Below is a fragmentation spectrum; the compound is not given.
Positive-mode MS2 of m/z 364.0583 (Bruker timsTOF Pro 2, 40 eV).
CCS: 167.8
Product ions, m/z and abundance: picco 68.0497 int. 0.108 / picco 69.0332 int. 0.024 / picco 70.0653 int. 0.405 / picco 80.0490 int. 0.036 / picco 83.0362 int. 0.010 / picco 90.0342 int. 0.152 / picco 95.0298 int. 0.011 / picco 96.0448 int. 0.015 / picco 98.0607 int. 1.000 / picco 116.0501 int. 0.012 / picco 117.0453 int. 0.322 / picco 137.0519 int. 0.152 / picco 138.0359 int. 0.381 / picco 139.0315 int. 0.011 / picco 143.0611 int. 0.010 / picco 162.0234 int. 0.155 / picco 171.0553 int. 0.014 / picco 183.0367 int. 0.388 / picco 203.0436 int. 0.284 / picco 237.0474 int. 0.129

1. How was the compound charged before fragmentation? [M+H]+
2. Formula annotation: C13H12F3N3O4S
3. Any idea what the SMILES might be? O(c1ccccc1-c1noc(C2CCN(C)S2(=O)=O)n1)C(F)(F)F
